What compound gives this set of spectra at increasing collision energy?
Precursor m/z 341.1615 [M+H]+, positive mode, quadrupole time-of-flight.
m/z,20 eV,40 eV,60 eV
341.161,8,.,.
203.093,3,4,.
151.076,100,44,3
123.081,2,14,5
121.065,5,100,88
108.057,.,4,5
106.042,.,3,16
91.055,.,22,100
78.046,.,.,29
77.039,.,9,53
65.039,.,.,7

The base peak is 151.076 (C9H11O2+) when the collision energy is low and 91.055 (C7H7+) when it is high.
Which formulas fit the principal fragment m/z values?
151.076 C9H11O2+, 123.081 C8H11O+, 121.065 C8H9O+, 91.055 C7H7+, 78.046 C6H6+, 77.039 C6H5+
Best-fit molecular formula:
C18H20N4O3
Structure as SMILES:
COc1ccc(OC)c(CN(C)c2cc(-c3nc(C)no3)ccn2)c1
